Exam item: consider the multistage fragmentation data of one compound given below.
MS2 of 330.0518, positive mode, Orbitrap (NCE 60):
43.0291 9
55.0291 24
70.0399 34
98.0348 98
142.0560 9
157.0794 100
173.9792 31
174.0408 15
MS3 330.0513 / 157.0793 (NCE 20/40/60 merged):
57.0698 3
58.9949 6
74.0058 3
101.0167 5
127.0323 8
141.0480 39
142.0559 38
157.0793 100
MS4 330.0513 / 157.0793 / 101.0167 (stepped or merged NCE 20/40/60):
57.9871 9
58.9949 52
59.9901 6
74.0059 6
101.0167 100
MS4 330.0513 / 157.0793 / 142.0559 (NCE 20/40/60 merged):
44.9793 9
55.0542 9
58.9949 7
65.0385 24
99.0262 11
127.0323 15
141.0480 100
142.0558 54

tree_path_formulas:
C11H16N5OS3+, minus C4H3N3OS2 gives C7H13N2S+, minus C4H8 gives C3H5N2S+
C11H16N5OS3+, minus C4H3N3OS2 gives C7H13N2S+, minus CH3 gives C6H10N2S+
Q: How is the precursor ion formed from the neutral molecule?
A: [M+H]+
Q: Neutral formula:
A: C11H15N5OS3
Q: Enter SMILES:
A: CC(C)(C)c1csc(NC(=O)CSc2nnc(N)s2)n1
